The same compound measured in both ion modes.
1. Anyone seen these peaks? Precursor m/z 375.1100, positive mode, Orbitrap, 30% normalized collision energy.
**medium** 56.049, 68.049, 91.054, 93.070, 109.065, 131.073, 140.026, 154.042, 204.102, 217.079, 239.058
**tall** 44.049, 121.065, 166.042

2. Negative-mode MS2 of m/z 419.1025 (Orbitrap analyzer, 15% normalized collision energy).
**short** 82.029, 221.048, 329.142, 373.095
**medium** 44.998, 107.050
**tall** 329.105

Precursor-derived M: 374.1027 from 375.1100 as [M+H]+, 374.1043 from 419.1025 as [M+HCOO]-.
Formula: C19H19ClN2O4
Fragments: from the [M+HCOO]- precursor, 373.095 C19H18ClN2O4-, 329.105 C18H18ClN2O2-, 221.048 C11H10ClN2O-, 107.050 C7H7O-, 44.998 CHO2-
Smiles: Cc1ccccc1OCC(=O)NCC1CN(c2cccc(Cl)c2)C(=O)O1
